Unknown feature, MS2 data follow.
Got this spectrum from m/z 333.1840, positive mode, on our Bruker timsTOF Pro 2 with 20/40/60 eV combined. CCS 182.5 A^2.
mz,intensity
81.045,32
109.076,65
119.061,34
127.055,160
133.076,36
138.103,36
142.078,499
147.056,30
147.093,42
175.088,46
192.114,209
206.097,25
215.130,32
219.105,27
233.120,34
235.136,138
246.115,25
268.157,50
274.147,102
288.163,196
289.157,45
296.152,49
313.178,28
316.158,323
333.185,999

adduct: [M+H]+
formula: C16H21FN6O
smiles: C1(Nc2ncnc(CC)c2F)CCC(=O)NC1c1cnn(CC)c1
name: (5R,6S)-6-(1-ethyl-1H-pyrazol-4-yl)-5-[(6-ethyl-5-fluoropyrimidin-4-yl)amino]piperidin-2-one
